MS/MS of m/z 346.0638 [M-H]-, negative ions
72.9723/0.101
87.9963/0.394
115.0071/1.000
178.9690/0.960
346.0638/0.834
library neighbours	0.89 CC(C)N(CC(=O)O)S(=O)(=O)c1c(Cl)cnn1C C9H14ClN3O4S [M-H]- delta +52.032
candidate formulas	C13H18ClN3O4S (+1.2 ppm), C14H13F4N3OS (-1.4 ppm), C10H22ClN3O4S2 (-8.5 ppm), C14H8F3N7O (-9.1 ppm); 102 CHNOPSFCl formulas within 10 ppm
formula	C13H18ClN3O4S
smiles	Cn1ncc(Cl)c1S(=O)(=O)N1C(C(=O)O)CC2CCCCC21
instrument	Bruker timsTOF Pro 2
collision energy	stepped 20/40/60 eV
ccs	171.2
